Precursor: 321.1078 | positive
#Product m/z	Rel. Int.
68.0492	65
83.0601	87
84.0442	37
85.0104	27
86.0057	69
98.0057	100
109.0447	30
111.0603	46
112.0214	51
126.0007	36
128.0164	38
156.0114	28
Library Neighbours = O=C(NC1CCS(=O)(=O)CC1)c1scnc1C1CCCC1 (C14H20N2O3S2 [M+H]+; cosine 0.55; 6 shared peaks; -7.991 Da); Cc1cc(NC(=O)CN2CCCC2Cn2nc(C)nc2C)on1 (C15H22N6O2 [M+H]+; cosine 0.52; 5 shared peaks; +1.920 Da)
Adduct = [M+H]+
Neutral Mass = 320.1006
Formula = C13H18F2N2O3S
Precursor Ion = C13H19F2N2O3S+
Smiles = COCc1ncc(C(=O)NCC2(O)CCC(F)(F)CC2)s1
Instrument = Orbitrap ID-X
Collision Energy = NCE 60
